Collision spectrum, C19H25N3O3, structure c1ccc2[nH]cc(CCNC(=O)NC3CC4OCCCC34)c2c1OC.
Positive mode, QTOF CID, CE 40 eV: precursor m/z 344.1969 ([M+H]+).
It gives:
[174.092, 100%] C11H12NO+
[159.069, 16%] C10H9NO+
[111.081, 8%] C7H11O+
[128.108, 7%] C7H14NO+
[144.082, 4%] C10H10N+
[162.093, 3%] C10H12NO+
[117.071, 3%]
[143.074, 2%] C10H9N+
CCS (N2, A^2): 173.9
